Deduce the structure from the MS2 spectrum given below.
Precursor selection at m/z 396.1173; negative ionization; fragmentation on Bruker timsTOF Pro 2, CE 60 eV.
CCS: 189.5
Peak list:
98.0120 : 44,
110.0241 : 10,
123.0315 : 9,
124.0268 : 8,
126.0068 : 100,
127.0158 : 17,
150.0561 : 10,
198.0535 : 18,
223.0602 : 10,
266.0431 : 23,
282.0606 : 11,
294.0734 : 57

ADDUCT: [M-H]-
NEUTRAL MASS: 397.1249
PRECURSOR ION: C18H17F3N3O4-
FRAGMENTS: 198.0535 C10H7F3N-; 126.0068 C4H2N2O3-; 98.0120 C3H2N2O2-
FORMULA: C18H18F3N3O4
RDBE: 10
GROUPS: amide; methoxy; benzene ring; piperidine; pyrimidine; trifluoromethyl
NAME: 5-methoxy-6-{3-[3-(trifluoromethyl)phenyl]piperidine-1-carbonyl}-1,2,3,4-tetrahydropyrimidine-2,4-dione
SMILES: COc1c(C(=O)N2CCCC(c3cccc(C(F)(F)F)c3)C2)[nH]c(=O)[nH]c1=O
